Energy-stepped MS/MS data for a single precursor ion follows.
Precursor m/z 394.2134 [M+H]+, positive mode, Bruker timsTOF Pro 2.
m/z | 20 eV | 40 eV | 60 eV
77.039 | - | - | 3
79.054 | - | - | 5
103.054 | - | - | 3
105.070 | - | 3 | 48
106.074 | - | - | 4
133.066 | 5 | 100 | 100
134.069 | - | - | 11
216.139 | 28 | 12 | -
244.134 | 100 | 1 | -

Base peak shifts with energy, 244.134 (C15H18NO2+) first, then 133.066 (C9H9O+) at the top of the ramp.
Formula	C23H27N3O3
Smiles	Cc1cc(C)cc(C(=O)N2CCCCC2C(=O)NCc2cccc(C(N)=O)c2)c1
